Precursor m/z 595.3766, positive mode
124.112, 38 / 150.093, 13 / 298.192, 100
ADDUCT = [2M+H]+
FORMULA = C18H23N3O
FRAGMENTS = 298.192 C18H24N3O+, 150.093 C9H12NO+, 124.112 C8H14N+
SMILES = CCn1c(C)cc(C(=O)Nc2ccc3c(c2)CNCC3)c1C
INSTRUMENT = Bruker timsTOF Pro 2
COLLISION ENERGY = 40 eV
CCS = 255.3
